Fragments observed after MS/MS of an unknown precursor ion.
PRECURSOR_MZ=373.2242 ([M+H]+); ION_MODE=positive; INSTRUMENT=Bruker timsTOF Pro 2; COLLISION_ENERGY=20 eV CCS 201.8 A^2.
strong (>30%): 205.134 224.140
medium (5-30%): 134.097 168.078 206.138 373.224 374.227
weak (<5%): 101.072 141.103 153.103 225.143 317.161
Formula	C20H28N4O3
Smiles	CCc1ccccc1NC(=O)CN(C)CC(=O)Nc1cc(C(C)(C)C)no1
